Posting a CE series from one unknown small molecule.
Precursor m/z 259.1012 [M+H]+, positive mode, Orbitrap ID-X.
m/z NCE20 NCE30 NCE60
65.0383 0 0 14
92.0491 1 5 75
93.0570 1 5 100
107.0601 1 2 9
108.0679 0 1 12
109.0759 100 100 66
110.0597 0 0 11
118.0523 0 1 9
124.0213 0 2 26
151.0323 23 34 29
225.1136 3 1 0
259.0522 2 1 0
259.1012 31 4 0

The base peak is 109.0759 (C6H9N2+) when the collision energy is low and 93.0570 (C6H7N+) when it is high.
1. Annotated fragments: 151.0323 C7H7N2S+, 109.0759 C6H9N2+, 108.0679 C6H8N2+, 93.0570 C6H7N+, 92.0491 C6H6N+
2. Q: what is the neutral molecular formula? C13H14N4S
3. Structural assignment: Nc1ccc(N=C(S)Nc2ccc(N)cc2)cc1
4. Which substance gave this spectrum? 1,3-bis(4-aminophenyl)thiourea
